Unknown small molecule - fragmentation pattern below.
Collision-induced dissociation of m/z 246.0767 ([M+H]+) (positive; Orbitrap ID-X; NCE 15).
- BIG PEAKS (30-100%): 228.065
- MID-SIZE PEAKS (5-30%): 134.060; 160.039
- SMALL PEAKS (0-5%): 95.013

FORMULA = C13H11NO4
NAME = 2-(furan-2-amido)-3-methylbenzoic acid
SMILES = Cc1cccc(C(=O)O)c1NC(=O)c1ccco1
